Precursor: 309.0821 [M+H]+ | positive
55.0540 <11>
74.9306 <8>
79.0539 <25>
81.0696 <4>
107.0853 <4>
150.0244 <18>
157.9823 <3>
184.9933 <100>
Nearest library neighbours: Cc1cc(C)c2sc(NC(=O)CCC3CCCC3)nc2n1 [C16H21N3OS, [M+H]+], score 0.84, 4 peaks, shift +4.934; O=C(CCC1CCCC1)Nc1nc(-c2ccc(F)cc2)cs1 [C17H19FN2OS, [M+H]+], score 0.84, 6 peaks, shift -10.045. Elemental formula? C15H17ClN2OS. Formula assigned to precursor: C15H18ClN2OS+. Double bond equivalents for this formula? 8. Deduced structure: O=C(CCC1CCCC1)Nc1nc2ccc(Cl)cc2s1. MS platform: Orbitrap ID-X. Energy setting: NCE 60.
